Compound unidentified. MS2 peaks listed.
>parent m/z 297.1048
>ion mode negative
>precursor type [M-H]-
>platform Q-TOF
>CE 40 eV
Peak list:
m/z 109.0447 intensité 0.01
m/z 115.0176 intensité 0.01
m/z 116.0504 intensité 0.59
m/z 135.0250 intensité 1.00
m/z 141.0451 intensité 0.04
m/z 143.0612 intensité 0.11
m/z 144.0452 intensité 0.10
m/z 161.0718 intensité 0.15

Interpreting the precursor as [M-H]- gives M = 297.1048 + 1.0073, i.e. 298.1121 Da.
Accurate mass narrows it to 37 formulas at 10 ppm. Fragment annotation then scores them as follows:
C17H15FN2O2 +1.1 ppm, 100%
C10H15FN8S -1.2 ppm, 100%
C7H13F3N8O2 +2.4 ppm, 100%
C14H16F2N2O3 -2.8 ppm, 100%
Tie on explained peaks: C17H15FN2O2 vs C10H15FN8S. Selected C17H15FN2O2 at +1.1 ppm, RDBE 11.
Observed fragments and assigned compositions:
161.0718 C9H9N2O-, loss of C8H5FO
144.0452 C9H6NO-, loss of C8H8FNO
143.0612 C9H7N2-, loss of C8H7FO2
141.0451 C9H5N2-, loss of C8H9FO2
135.0250 C8H4FO-, loss of C9H10N2O
116.0504 C8H6N-, loss of C9H8FNO2
Q: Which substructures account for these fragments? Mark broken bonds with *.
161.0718 *N1c2ccccc2CC1C(N)=O
135.0250 *C(=O)Cc1ccc(F)cc1
116.0504 *C1Cc2ccccc2N1*
Final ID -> c1ccc2c(c1)CC(C(N)=O)N2C(=O)Cc1ccc(F)cc1 | C17H15FN2O2
